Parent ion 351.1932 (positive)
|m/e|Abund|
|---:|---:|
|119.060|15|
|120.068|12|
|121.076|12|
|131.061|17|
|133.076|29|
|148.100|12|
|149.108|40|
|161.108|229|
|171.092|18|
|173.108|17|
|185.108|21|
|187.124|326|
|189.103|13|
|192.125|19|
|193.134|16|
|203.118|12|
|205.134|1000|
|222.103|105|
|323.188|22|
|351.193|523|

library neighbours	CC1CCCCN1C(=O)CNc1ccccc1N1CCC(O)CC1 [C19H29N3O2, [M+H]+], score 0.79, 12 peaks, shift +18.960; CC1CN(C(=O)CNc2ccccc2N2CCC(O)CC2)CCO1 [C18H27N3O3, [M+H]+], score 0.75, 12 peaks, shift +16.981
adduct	[M+H]+
formula	C19H22N6O
fragments	205.134 C12H17N2O+; 187.124 C12H15N2+; 161.108 C10H13N2+; 149.108 C9H13N2+
groups	alcohol; aniline nitrogen; benzene ring; piperidine
smiles	c1cccc(-n2nnnc2CNc2ccccc2N2CCC(O)CC2)c1
instrument	Bruker timsTOF Pro 2
collision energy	20 eV
ccs	183.6
